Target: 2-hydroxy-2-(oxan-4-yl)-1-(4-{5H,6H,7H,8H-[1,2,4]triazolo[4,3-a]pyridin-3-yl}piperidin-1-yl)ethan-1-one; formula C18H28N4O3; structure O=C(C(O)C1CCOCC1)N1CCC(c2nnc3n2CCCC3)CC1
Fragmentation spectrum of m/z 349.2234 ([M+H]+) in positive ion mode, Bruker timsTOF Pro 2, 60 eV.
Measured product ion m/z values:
over 30%: 124.087 [C6H10N3+], 190.134 [C11H16N3+], 207.161 [C11H19N4+]
5 to 30%: 82.066 [C5H8N+], 97.065 [C6H9O+], 148.087 [C8H10N3+], 150.103 [C8H12N3+], 162.103 [C9H12N3+], 163.111, 164.118 [C9H14N3+], 178.130, 205.145 [C11H17N4+], 233.141 [C12H17N4O+], 235.156 [C12H19N4O+]
up to 5%: 79.055 [C6H7+], 94.066 [C6H8N+], 99.092, 109.077, 122.072 [C6H8N3+], 136.087 [C7H10N3+]
